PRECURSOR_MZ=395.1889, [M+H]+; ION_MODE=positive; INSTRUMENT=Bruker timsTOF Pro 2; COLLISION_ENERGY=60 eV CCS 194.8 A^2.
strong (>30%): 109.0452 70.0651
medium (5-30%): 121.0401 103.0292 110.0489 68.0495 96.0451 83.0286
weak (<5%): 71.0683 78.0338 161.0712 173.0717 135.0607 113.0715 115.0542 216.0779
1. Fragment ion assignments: 121.0401 C6H5N2O+, 109.0452 C7H6F+, 70.0651 C4H8N+
2. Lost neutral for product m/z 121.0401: C16H19FN2O
3. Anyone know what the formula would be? C22H23FN4O2
4. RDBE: 13
5. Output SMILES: N#Cc1ccc(OC2CCN(C(=O)NCC3(c4ccccc4F)CCC3)C2)nc1
6. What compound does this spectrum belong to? 3-[(5-cyanopyridin-2-yl)oxy]-N-{[1-(2-fluorophenyl)cyclobutyl]methyl}pyrrolidine-1-carboxamide
